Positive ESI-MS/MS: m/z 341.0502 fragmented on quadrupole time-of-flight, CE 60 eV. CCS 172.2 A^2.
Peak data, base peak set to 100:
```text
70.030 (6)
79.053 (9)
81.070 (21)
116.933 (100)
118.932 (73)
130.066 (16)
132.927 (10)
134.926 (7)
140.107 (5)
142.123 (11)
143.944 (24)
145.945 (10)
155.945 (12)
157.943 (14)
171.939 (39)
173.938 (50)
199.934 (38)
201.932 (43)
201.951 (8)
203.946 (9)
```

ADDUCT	[M+H]+
NEUTRAL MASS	340.0423
FORMULA	C14H17BrN2O3
RDBE	7
GROUPS	amide; pyridine; morpholine; aryl bromide
SMILES	O=C(c1c[nH]c(=O)c(Br)c1)N1CCOC2CCCCC21
